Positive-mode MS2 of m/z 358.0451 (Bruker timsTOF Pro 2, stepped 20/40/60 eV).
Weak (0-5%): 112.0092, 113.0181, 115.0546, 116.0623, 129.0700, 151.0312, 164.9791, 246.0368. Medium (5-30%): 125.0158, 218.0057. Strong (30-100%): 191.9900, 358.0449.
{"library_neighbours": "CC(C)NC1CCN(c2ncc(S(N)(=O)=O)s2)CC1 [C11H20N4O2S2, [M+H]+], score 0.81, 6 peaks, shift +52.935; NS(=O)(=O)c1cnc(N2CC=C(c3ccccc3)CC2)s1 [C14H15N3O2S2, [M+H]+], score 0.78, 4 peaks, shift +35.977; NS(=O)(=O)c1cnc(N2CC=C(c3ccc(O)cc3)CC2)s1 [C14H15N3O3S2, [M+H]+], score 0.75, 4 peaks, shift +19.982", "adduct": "[M+H]+", "formula": "C14H16ClN3O2S2", "precursor_ion": "C14H17ClN3O2S2+", "fragments": "164.9791 C3H5N2O2S2+; 151.0312 C9H8Cl+; 129.0700 C10H9+; 125.0158 C7H6Cl+; 116.0623 C9H8+; 115.0546 C9H7+; 112.0092 C4H4N2S+", "diagnostic_ions": "125.0158 = chlorobenzyl", "smiles": "NS(=O)(=O)c1cnc(N2CCC(c3ccc(Cl)cc3)CC2)s1", "name": "2-[4-(4-chlorophenyl)piperidin-1-yl]-1,3-thiazole-5-sulfonamide"}
